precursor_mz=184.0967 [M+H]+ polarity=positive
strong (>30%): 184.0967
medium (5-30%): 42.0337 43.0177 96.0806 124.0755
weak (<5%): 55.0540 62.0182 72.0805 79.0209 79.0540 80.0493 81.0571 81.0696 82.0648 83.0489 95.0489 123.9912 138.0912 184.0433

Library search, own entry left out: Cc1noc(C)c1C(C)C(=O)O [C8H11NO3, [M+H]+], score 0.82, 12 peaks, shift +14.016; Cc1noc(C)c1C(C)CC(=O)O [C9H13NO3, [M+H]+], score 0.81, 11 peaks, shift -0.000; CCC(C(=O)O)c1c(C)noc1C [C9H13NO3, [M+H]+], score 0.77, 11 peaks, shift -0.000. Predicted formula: C9H13NO3. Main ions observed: 138.0912 C8H12NO+; 124.0755 C7H10NO+; 96.0806 C6H10N+; 43.0177 C2H3O+. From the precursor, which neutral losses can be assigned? CH2O2 (formic acid (or H2O + CO)) to 138.0912. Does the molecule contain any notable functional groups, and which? carboxylic acid. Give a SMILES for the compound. Cc1noc(C)c1C(C)(C)C(=O)O. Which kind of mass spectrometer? Orbitrap ID-X, MSn scans merged into one pseudo-MS2. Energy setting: merged NCE 20/40/45/60.
